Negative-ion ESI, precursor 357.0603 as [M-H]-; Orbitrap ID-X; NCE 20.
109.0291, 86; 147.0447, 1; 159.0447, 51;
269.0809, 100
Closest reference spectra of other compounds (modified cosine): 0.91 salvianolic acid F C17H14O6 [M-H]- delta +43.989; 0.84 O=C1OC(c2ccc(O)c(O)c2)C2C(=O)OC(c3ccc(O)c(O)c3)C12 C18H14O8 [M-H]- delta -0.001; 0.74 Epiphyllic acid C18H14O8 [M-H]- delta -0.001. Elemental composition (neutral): C18H14O8. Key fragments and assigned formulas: 269.0809 C16H13O4-, 159.0447 C10H7O2-, 109.0291 C6H5O2-. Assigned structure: O=C(O)C=Cc1ccc(O)c(O)c1C(=Cc1ccc(O)c(O)c1)C(=O)O.
